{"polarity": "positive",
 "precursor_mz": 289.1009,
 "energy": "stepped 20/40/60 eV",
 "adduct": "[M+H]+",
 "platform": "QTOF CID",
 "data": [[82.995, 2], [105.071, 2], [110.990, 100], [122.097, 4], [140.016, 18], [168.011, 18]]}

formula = C15H16N2O2S
groups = amide, benzene ring, thiophene
smiles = Cc1cccc(C)c1NC(=O)CNC(=O)c1cccs1
